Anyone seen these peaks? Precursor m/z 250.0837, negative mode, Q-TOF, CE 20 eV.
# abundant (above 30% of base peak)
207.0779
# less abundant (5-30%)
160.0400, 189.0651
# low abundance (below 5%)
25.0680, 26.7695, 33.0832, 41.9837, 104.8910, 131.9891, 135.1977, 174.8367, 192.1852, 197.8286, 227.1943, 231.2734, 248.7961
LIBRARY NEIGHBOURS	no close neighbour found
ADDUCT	[M-H]-
NEUTRAL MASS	251.0906
CANDIDATE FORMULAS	C11H13N3O4 (+1.5 ppm), C8H14FN3O5 (-3.1 ppm), C9H18NO5P (-5.1 ppm), C6H13F4N3O3 (+6.7 ppm), C11H13F4NO (-9.4 ppm); 16 CHNOPSFCl formulas within 10 ppm
FORMULA	C11H13N3O4
FRAGMENTS	207.0779 C10H11N2O3-; 189.0651 C10H9N2O2-; 160.0400 C9H6NO2-
NEUTRAL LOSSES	CHNO (isocyanic acid) to 207.0779
GROUPS	ester, amide, imide, methoxy, aniline nitrogen, urea, benzene ring
SMILES	COC(=O)c1cccc(NCC(=O)NC(N)=O)c1
